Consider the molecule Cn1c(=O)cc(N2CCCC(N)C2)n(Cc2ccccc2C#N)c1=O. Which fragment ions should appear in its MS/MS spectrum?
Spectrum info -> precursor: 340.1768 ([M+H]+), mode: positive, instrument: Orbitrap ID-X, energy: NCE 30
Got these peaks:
strong (>30%): 116.049 [C8H6N+] 323.150 [C18H19N4O2+] 266.129 [C16H16N3O+]
medium (5-30%): 340.177 [C18H22N5O2+] 208.108 [C10H14N3O2+] 207.100 [C10H13N3O2+] 84.081 [C5H10N+] 194.092 [C9H12N3O2+] 134.060 151.087 83.073 [C5H9N+] 206.092 [C10H12N3O2+]
weak (<5%): 283.156 [C16H19N4O+] 152.082 [C7H10N3O+] 269.103 [C14H13N4O2+] 199.123 224.082 [C13H10N3O+] 133.076 195.100 [C9H13N3O2+] 297.171 [C17H21N4O+]
